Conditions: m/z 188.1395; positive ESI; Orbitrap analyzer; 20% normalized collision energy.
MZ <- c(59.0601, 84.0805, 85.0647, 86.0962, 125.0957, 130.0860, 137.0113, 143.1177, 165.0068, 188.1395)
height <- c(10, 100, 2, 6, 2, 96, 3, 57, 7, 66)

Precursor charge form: [M+H]+. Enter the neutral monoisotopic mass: 187.1321. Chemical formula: C8H17N3O2. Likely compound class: Amino acids, peptides, and analogues. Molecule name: (2S)-2-amino-6-(ethanimidoylamino)hexanoic acid. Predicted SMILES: CC(N)=NCCCCC(N)C(=O)O.
